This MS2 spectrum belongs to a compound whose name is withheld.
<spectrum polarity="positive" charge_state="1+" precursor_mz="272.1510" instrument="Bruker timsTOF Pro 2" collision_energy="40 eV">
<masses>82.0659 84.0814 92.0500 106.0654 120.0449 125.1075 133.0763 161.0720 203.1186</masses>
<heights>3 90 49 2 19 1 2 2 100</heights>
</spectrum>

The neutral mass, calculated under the [M+H]+ assumption, is 272.1510 - 1.0073 = 271.1437 Da.
14 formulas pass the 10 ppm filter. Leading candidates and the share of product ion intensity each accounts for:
C14H17N5O +1.5 ppm, 100%
C11H18FN5O2 -2.7 ppm, 100%
C9H17F4N5 +6.3 ppm, 72%
Parsimony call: C14H17N5O (+1.5 ppm, RDBE 9) beats C11H18FN5O2, which covers the fragments equally but needs more heteroatom kinds.
Fragment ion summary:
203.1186 C12H15N2O+, loss of C2H3N3
120.0449 C7H6NO+, loss of C7H12N4
92.0500 C6H6N+, loss of C8H12N4O
84.0814 C5H10N+, loss of C9H8N4O
82.0659 C5H8N+, loss of C9H10N4O
Assign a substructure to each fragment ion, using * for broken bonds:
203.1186 *CC1CCCN1C(=O)Cc1cccnc1
120.0449 *C(=O)Cc1cccnc1
92.0500 *Cc1cccnc1
84.0814 *CC1CCCN1*
Assigned: 2-(pyridin-3-yl)-1-[(2S)-2-[(1H-1,2,3-triazol-1-yl)methyl]pyrrolidin-1-yl]ethan-1-one / C14H17N5O / C(=O)(Cc1cccnc1)N1CCCC1Cn1ccnn1
